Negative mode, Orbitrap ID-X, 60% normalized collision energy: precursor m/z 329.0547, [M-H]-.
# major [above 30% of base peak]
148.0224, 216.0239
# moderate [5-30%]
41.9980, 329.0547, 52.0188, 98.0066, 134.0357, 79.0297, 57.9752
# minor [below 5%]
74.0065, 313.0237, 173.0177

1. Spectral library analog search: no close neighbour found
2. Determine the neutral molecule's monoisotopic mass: 330.0609
3. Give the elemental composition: C15H14N4OS2
4. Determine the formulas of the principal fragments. 148.0224 C8H6NS-; 134.0357 C6H4N3O-; 41.9980 CNO-
5. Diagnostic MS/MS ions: 41.9980 = cyanate
6. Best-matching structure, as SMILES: Cc1nc2ccc(C(=O)Nc3c4c(nn3C)CSC4)cc2s1
